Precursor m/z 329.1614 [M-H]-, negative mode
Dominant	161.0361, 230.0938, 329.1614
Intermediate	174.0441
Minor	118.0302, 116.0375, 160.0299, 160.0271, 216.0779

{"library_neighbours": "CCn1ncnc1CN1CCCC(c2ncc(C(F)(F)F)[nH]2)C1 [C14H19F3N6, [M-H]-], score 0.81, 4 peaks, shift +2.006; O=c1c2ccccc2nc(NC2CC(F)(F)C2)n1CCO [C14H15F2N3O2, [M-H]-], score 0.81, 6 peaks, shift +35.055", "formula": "C17H22N4O3", "precursor_ion": "C17H21N4O3-", "fragments": "230.0938 C12H12N3O2-", "smiles": "c1cccc2nc(N3CCC(C(=O)N(C)C)C3)n(CCO)c(=O)c12", "instrument": "Bruker timsTOF Pro 2", "collision_energy": "40 eV", "ccs": "177.0"}
